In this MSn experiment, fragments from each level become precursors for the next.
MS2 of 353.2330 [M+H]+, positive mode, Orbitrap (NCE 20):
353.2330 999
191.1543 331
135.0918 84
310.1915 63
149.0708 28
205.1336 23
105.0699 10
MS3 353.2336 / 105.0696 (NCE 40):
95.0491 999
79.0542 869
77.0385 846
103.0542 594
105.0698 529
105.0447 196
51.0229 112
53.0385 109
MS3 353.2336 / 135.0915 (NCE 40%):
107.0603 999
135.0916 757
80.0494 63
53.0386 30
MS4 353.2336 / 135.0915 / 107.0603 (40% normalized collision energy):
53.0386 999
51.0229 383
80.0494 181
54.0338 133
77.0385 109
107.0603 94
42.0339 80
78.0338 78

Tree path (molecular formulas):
C21H29N4O+, minus C13H20N4O gives C8H9+
C21H29N4O+, minus C13H18N2O gives C8H11N2+, minus C2H4 gives C6H7N2+
Deduce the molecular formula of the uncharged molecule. C21H28N4O
Tentative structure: O=C(Cc1cnn2c1CCCC2)N1CCN(CCc2ccccc2)CC1
